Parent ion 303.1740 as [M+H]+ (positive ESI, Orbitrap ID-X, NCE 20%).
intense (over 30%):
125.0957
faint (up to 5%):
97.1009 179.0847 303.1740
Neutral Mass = 302.1664
Formula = C14H26N2O3S
Fragments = 125.0957 C8H13O+
Smiles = CC1(C)C(C(=O)NCC2CCN(S(C)(=O)=O)C2)C1(C)C
